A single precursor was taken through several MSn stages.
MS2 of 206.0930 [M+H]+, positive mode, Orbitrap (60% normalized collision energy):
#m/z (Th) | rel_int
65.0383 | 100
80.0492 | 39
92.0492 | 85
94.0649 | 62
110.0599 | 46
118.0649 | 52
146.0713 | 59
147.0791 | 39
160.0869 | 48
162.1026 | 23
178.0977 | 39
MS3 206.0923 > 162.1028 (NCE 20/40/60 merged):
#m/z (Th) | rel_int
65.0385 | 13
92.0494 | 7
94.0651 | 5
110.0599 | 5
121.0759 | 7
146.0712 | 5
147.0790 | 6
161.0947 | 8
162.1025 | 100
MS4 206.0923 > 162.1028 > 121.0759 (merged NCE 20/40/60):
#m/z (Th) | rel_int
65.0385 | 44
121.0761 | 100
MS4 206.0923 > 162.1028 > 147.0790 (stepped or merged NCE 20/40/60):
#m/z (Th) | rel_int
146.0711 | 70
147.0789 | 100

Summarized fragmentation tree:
C10H12N3O2+ -(CO2)-> C9H12N3+ -(C2H3N)-> C7H9N2+
C10H12N3O2+ -(CO2)-> C9H12N3+ -(CH3)-> C8H9N3+
Predicted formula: C10H11N3O2. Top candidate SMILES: Cc1cc(C(=O)O)c2c(C)nn(C)c2n1.
